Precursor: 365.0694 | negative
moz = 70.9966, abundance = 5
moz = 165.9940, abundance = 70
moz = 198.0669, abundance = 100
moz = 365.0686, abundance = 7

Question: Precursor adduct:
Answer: [M-H]-
Question: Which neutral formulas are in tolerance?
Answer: C12H19ClN4O5S (+0.6 ppm), C16H13F3N4OS (+1.3 ppm), C11H17ClFN6O3P (-1.5 ppm), C11H24FO6PS2 (+8.4 ppm); 149 CHNOPSFCl formulas within 10 ppm
Question: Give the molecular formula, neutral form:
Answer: C16H13F3N4OS
Question: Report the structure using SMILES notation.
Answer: n1c(C(F)(F)F)sc(C(=O)NCc2ccc(-c3ccn[nH]3)cc2)c1C
Question: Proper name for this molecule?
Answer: 4-methyl-N-{[4-(1H-pyrazol-5-yl)phenyl]methyl}-2-(trifluoromethyl)-1,3-thiazole-5-carboxamide
Question: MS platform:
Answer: Bruker timsTOF Pro 2
Question: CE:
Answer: 20 eV
Question: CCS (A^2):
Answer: 186.9
